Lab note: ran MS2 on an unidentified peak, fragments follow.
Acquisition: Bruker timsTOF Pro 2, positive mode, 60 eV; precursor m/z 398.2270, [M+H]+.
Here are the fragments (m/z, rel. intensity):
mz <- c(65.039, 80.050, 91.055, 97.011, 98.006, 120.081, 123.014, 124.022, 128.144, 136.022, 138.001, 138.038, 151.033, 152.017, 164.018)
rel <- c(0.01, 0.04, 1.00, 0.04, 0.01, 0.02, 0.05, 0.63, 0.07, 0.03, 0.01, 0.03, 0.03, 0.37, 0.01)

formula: C23H31N3OS
name: rac-1-[(3R,4R)-1-benzyl-4-(1,3-thiazol-2-yl)pyrrolidine-3-carbonyl]-3-(propan-2-yl)piperidine
smiles: O=C(C1CN(Cc2ccccc2)CC1c1nccs1)N1CCCC(C(C)C)C1
